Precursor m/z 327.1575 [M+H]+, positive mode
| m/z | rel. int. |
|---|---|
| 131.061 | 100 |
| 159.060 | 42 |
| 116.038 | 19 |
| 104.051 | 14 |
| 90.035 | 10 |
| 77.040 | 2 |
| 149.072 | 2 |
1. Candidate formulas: C16H18N6O2 (+3.4 ppm), C8H23ClN10S (-4.3 ppm), C20H22O4 (-4.9 ppm), C17H23FO5 (-8.4 ppm); 44 CHNOPSFCl formulas within 10 ppm
2. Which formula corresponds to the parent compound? C16H18N6O2
3. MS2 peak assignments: 131.061 C8H7N2+, 116.038 C7H4N2+
4. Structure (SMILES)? COC1CC(c2ncn[nH]2)N(C(=O)c2ccc3c(c2)ncn3C)C1
5. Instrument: Bruker timsTOF Pro 2
6. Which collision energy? 60 eV
7. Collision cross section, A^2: 176.7
